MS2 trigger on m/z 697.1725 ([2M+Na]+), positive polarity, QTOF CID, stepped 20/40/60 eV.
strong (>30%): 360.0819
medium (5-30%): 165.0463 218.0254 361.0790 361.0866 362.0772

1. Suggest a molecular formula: C15H19N3O2S2
2. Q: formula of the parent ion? C30H38N6NaO4S4+
3. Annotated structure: CCc1nc(NC(=O)CCCNC(=O)c2ccsc2)sc1C
